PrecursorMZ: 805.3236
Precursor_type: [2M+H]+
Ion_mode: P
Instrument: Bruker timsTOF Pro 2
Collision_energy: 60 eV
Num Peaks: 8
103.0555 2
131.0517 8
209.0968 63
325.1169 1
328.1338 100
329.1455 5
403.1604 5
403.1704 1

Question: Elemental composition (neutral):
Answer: C24H22N2O4
Question: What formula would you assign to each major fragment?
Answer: 328.1338 C22H18NO2+; 209.0968 C15H13O+
Question: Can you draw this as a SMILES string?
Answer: O=C(O)CNC(=O)c1ccc(NC(=O)c2ccccc2CCc2ccccc2)cc1
